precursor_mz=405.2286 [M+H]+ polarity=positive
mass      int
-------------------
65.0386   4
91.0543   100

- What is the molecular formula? C24H28N4O2
- Structural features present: amide, benzene ring, pyrimidine
- Connectivity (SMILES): CCN(CC)c1nc2cc(C(=O)NCC3CC3)ccc2c(=O)n1Cc1ccccc1
- MS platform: Orbitrap ID-X
- CE: NCE 60%
